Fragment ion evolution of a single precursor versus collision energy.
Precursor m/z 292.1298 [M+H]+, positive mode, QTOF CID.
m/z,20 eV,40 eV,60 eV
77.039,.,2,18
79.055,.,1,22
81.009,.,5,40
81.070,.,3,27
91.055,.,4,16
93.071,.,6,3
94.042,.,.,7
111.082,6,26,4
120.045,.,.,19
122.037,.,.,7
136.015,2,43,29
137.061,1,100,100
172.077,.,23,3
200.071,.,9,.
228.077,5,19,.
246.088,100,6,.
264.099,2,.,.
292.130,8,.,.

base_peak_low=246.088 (C12H12N3O3+); base_peak_high=137.061 (C8H9O2+)
Fragments: 246.088 C12H12N3O3+; 228.077 C12H10N3O2+; 137.061 C8H9O2+; 136.015 C5H2N3O2+; 120.045 C7H6NO+; 111.082 C7H11O+; 91.055 C7H7+; 81.070 C6H9+
Formula: C14H17N3O4
Smiles: CCOC(=O)c1cc(NC(=O)c2cc(C)c(CC)o2)[nH]n1
